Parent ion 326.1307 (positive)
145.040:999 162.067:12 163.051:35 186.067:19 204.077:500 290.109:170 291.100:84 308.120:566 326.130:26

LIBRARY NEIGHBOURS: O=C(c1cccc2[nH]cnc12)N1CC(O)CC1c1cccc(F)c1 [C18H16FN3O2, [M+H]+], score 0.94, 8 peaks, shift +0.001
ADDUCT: [M+H]+
NEUTRAL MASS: 325.1227
CANDIDATE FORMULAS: C18H16FN3O2 (+2.4 ppm), C16H21FNO3P (-2.7 ppm), C10H20F5N3OS (-4.0 ppm), C16H15F4N3 (+9.9 ppm); 46 CHNOPSFCl formulas within 10 ppm
FORMULA: C18H16FN3O2
FRAGMENTS: 308.120 C18H15FN3O+, 291.100 C17H13N3O2+, 290.109 C18H13FN3+, 204.077 C10H10N3O2+
SMILES: C1C(O)CC(c2ccc(F)cc2)N1C(=O)c1cccc2[nH]cnc12
NAME: 1-(1H-1,3-benzodiazole-4-carbonyl)-5-(4-fluorophenyl)pyrrolidin-3-ol
INSTRUMENT: Bruker timsTOF Pro 2
COLLISION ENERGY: 20 eV
CCS: 174.4
